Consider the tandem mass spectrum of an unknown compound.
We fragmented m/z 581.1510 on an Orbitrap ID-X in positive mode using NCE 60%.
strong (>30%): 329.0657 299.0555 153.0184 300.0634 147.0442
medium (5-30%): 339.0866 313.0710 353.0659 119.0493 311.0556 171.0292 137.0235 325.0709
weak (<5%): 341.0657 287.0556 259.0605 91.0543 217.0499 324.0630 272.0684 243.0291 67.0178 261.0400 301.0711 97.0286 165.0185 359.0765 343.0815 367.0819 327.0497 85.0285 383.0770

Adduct [M+H]+ -> M = 581.1510 - 1.0073 = 580.1437 Da
Within 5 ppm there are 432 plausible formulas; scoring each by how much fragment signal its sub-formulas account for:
C27H32O10S2 +0.1 ppm, 100%
C22H31Cl2FN6O5S -0.1 ppm, 99%
C27H23F2N6O5P +0.3 ppm, 98%
C25H26F2N4O8S -0.4 ppm, 100%
C26H28O15 +1.6 ppm, 100%
Tie-break: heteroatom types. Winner C26H28O15 (+1.6 ppm, RDBE 13); runner-up C27H32O10S2 needs more element kinds.
With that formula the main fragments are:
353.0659 C19H13O7+, loss of C7H16O8
329.0657 C17H13O7+, loss of C9H16O8
313.0710 C17H13O6+, loss of C9H16O9
300.0634 C16H12O6+, loss of C10H17O9
299.0555 C16H11O6+, loss of C10H18O9
153.0184 C7H5O4+, loss of C19H24O11; flavonoid A-ring RDA ion (1,3A+)
147.0442 C9H7O2+, loss of C17H22O13
Q: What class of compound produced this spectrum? Phenylpropanoids and polyketides > Flavonoids > Flavonoid glycosides
Answer: 2''-O-beta-D-Xylopyranosylorientin; C26H28O15; O=c1cc(-c2ccc(O)c(O)c2)oc2c(C3OC(CO)C(O)C(O)C3OC3OCC(O)C(O)C3O)c(O)cc(O)c12
